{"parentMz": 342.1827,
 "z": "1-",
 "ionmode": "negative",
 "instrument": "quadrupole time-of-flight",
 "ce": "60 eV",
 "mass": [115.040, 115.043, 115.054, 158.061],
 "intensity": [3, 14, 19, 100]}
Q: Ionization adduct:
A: [M-H]-
Q: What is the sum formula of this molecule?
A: C19H25N3O3
Q: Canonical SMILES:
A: CCN(CC)C(=O)CCCNC(=O)Cc1cc2ccccc2c(=O)[nH]1
